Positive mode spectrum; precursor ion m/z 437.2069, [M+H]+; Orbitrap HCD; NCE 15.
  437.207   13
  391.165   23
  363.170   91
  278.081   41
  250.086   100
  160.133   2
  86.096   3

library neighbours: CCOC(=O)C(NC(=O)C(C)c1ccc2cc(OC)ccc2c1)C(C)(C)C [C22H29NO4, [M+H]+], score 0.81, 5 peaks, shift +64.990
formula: C25H28N2O5
precursor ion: C25H29N2O5+
fragments: 391.165 C23H23N2O4+; 363.170 C22H23N2O3+; 278.081 C17H12NO3+; 250.086 C16H12NO2+; 86.096 C5H12N+
smiles: CCOC(=O)C(CC(C)C)NC(=O)C(Cc1ccccc1)N1C(=O)c2ccccc2C1=O
